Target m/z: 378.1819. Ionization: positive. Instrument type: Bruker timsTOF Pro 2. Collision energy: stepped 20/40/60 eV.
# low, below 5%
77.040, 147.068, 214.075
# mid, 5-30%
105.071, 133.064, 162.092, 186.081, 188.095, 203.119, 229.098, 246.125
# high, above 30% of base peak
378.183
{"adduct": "[M+H]+", "candidate_formulas": "C10H26F2N7O4P (-1.5 ppm), C22H23N3O3 (+1.8 ppm), C18H27F3NO2P (+3.9 ppm), C14H30ClF2N3O2S (+8.2 ppm); 73 CHNOPSFCl formulas within 10 ppm", "formula": "C22H23N3O3", "groups": "amide, methoxy, benzene ring, pyrazole", "smiles": "CCc1c(C(=O)NC2CCOc3ccccc32)cnn1-c1ccc(OC)cc1"}
